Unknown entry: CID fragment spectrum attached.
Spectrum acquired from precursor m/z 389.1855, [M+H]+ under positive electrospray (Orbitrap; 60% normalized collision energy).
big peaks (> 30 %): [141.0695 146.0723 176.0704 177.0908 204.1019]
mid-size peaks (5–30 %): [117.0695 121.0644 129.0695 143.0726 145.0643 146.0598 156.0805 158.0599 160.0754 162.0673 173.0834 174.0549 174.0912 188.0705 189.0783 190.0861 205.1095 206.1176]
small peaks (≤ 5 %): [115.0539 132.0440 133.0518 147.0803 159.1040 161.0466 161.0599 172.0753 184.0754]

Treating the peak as [M+H]+ leaves a neutral of 389.1855 - 1.0073 = 388.1782 Da.
Mass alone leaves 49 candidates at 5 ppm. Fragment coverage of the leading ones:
C14H22F2N8O3 -0.2 ppm, 99%
C24H24N2O3 -1.2 ppm, 100%
C18H25N6O2P +1.4 ppm, 100%
C17H21FN8O2 +2.8 ppm, 100%
Rather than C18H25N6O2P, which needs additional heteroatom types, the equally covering C24H24N2O3 is selected (-1.2 ppm, RDBE 14).
Assigned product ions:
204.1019 C12H14NO2+, loss of C12H11NO
189.0783 C11H11NO2+, loss of C13H14NO
177.0908 C11H13O2+, loss of C13H12N2O
176.0704 C10H10NO2+, loss of C14H15NO
160.0754 C10H10NO+, loss of C14H15NO2
146.0723 C10H10O+, loss of C14H15N2O2
141.0695 C11H9+, loss of C13H16N2O3
Formula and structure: C24H24N2O3; COc1cc2c(cc1OC)C(=NNC(=O)Cc1cccc3ccccc13)CCC2
